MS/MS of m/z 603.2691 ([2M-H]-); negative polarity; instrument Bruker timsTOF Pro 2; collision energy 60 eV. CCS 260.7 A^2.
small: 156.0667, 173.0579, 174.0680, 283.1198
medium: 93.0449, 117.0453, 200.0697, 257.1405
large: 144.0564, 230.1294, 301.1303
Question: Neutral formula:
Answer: C15H18N4O3
Question: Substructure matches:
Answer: carboxylic acid; amide; pyridine; pyrazole
Question: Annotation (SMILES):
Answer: CCC(C)C(NC(=O)c1cnn(-c2cccnc2)c1)C(=O)O
